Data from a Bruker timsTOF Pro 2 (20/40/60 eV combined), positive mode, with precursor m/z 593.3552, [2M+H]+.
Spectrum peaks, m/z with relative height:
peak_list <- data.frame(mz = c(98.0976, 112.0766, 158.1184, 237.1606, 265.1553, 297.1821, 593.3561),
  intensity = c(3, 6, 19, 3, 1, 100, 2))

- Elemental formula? C15H24N2O4
- Which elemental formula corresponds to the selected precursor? C30H49N4O8+
- Predicted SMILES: C1(=O)CCCCC(C(=O)N2CCCC(C)(C(=O)OC)C2)N1
